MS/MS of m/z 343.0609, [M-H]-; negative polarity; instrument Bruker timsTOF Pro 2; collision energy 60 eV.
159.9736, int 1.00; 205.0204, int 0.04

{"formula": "C15H18Cl2N2O3", "precursor_ion": "C15H17Cl2N2O3-", "fragments": "159.9736 C6H4Cl2N-", "rdbe": "7", "smiles": "C1CCCC(C(=O)Nc2cc(Cl)ccc2Cl)N1C(=O)COC"}
